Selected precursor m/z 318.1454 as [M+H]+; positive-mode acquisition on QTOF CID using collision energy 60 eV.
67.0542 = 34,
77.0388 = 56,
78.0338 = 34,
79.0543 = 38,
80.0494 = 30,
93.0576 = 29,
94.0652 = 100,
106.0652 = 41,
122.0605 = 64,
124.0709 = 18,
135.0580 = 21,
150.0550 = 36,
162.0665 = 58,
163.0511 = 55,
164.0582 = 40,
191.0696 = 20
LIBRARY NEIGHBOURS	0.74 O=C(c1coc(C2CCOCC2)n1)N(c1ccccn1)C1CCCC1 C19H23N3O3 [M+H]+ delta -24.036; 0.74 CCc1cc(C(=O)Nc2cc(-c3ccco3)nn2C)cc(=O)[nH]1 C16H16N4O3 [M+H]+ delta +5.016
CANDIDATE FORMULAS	C16H25ClFNS (+0.3 ppm), C16H19N3O4 (+1.8 ppm), C13H23ClF3NO2 (+3.7 ppm); 41 CHNOPSFCl formulas within 10 ppm
FORMULA	C16H19N3O4
GROUPS	amide; methoxy; pyridine
SMILES	COc1cccnc1N(C)C(=O)c1coc(C2CCOCC2)n1
NAME	N-(3-methoxypyridin-2-yl)-N-methyl-2-(oxan-4-yl)-1,3-oxazole-4-carboxamide
